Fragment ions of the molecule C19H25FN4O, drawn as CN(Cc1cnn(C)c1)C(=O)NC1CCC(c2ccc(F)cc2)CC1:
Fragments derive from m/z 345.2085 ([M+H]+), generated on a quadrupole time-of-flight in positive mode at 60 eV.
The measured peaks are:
strong (>30%): 95.061 [C5H7N2+]
medium (5-30%): 83.061 [C4H7N2+] 109.045 [C7H6F+]
Collision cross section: 198.7
